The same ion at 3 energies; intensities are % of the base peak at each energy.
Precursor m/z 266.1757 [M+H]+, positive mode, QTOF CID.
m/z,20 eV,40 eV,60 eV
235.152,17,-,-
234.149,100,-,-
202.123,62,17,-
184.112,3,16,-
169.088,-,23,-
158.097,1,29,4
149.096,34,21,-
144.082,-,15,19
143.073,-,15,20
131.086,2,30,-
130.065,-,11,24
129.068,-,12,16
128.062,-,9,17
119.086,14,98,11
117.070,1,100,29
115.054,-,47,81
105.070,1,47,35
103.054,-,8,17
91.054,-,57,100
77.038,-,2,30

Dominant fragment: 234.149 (C14H20NO2+) at low energy, 91.054 (C7H7+) at high energy.
1. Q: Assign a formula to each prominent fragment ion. 234.149 C14H20NO2+; 202.123 C13H16NO+; 184.112 C13H14N+; 169.088 C12H11N+; 158.097 C11H12N+; 149.096 C10H13O+; 144.082 C10H10N+; 143.073 C10H9N+
2. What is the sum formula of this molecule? C15H23NO3
3. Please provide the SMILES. COC(CN1CCOC(c2ccccc2C)C1)OC
4. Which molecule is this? 4-(2,2-dimethoxyethyl)-2-(2-methylphenyl)morpholine
